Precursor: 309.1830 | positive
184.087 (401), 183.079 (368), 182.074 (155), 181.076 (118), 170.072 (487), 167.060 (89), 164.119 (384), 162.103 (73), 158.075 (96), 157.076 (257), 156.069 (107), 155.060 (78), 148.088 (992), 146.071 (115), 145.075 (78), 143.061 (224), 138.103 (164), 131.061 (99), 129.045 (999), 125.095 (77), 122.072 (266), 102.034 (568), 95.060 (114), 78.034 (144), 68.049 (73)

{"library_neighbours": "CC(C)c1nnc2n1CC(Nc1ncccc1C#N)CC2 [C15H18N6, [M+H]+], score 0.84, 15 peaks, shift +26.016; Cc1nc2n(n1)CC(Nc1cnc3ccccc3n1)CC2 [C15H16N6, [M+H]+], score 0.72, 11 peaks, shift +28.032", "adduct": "[M+H]+", "formula": "C17H20N6", "precursor_ion": "C17H21N6+", "smiles": "CC(C)c1nc2n(n1)CC(Nc1cnc3ccccc3n1)CC2", "instrument": "Bruker timsTOF Pro 2", "collision_energy": "60 eV", "ccs": "178.9"}
